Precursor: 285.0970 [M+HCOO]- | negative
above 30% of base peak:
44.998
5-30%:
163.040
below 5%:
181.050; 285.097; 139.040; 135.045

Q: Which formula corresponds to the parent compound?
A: C12H16O5
Q: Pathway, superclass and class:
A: Terpenoids > Meroterpenoids
Q: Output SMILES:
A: CC(C)(O)C1OC1C1=CC(=O)C2(C)OC2C1O
Q: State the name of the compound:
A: Acremine I
Q: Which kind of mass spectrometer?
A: Orbitrap ID-X
Q: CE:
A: NCE 20
